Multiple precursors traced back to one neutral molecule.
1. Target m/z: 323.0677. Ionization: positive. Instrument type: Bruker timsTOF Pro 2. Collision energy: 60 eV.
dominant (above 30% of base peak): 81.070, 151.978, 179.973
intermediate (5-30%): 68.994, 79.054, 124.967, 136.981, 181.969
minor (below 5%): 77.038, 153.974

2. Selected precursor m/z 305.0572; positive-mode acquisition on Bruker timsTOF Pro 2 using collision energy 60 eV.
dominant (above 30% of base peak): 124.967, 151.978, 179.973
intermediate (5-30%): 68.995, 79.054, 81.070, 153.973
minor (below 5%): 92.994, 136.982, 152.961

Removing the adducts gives 322.0604 from 323.0677 as [M+H]+, 322.0605 from 305.0572 as [M+H-H2O]+.
Empirical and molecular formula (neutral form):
C12H13F3N2O3S
Determine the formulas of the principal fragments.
from the [M+H-H2O]+ precursor, 179.973 C5HF3NOS+; 151.978 C4HF3NS+; 81.070 C6H9+; 79.054 C6H7+; 68.995 CF3+
SMILES:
FC(F)(F)c1scnc1C(=O)NC1CCC(C(=O)O)CC1
